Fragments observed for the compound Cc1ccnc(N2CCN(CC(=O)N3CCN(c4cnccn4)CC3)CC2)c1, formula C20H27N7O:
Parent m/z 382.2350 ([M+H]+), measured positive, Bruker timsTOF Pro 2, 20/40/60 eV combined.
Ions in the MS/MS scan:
          mz           RA
      82.066            3
      92.050           13
     109.077            7
     133.077            5
     135.092          100
     161.108           37
     190.134           28
     382.236           73
Ion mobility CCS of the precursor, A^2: 195.3
